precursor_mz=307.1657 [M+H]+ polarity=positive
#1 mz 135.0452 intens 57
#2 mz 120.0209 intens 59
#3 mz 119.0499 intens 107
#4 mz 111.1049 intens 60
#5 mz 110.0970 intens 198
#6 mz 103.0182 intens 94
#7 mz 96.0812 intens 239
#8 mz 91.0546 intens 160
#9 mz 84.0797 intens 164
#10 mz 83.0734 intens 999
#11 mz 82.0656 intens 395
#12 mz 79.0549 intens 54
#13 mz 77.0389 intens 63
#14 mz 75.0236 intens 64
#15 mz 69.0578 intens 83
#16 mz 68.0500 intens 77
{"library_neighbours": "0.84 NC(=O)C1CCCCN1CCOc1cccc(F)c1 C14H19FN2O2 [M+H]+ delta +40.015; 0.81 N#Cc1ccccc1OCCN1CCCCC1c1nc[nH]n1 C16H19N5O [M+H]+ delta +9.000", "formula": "C16H22N2O4", "precursor_ion": "C16H23N2O4+", "fragments": "110.0970 C7H12N+, 96.0812 C6H10N+, 91.0546 C7H7+, 83.0734 C5H9N+, 82.0656 C5H8N+", "smiles": "COC(=O)c1ccc(OCCN2CCCCC2C(N)=O)cc1", "name": "methyl 4-[2-(2-carbamoylpiperidin-1-yl)ethoxy]benzoate", "instrument": "Bruker timsTOF Pro 2", "collision_energy": "60 eV", "ccs": "178.6"}
